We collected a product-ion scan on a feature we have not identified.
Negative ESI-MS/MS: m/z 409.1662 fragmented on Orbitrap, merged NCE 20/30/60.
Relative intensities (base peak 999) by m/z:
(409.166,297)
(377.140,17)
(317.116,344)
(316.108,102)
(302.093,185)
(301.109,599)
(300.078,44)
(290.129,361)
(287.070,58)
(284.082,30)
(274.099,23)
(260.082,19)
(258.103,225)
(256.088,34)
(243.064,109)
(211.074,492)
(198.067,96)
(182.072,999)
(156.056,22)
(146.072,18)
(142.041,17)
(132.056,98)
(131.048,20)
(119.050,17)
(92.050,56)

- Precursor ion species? [M-H]-
- Label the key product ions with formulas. 301.109 C18H13N4O-, 211.074 C12H9N3O-, 182.072 C11H8N3-
- m/z 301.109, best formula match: C18H13N4O-
- Write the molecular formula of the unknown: C25H22N4O2
- functional_groups: amide, methoxy, aniline nitrogen, benzene ring, imidazole
- 2D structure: c1ccc2nc3n(c2c1)C(c1ccccc1OC)C(C(=O)Nc1ccccc1)=C(C)N3
- State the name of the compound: 4-(2-methoxyphenyl)-2-methyl-N-phenyl-1,4-dihydropyrimido[1,2-a]benzimidazole-3-carboxamide
